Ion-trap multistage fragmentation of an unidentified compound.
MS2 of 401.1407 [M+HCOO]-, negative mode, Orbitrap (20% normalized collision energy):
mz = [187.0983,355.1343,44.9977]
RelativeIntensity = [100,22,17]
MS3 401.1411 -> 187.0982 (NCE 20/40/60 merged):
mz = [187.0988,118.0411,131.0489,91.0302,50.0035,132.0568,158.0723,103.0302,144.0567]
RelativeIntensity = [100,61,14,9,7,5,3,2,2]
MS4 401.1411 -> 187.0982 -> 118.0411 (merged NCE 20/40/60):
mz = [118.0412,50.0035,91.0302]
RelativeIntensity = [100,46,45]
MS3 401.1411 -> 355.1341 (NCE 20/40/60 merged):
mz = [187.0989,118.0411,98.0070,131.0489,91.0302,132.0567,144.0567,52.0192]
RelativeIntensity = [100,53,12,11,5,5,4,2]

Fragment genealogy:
C18H21N6O3S- -(CH2O2)-> C17H19N6OS-
FORMULA	C17H20N6OS
SMILES	Cc1csc(C(C)NC(=O)N2CCN(c3ccc(C#N)cn3)CC2)n1
NAME	4-(5-cyanopyridin-2-yl)-N-[1-(4-methyl-1,3-thiazol-2-yl)ethyl]piperazine-1-carboxamide
